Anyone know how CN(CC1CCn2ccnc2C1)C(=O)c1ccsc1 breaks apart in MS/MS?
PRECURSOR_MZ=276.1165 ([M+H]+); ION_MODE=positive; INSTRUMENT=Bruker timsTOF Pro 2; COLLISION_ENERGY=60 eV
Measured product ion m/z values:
m/z       abundance Annotation
81.0445   10        C4H5N2+
82.9950   30        C4H3S+
106.0528  7         C6H6N2+
107.0606  11        C6H7N2+
110.9903  100       C5H3OS+
119.0610  22        C7H7N2+
121.0767  38        C7H9N2+
135.0921  15        C8H11N2+
CCS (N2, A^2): 161.4
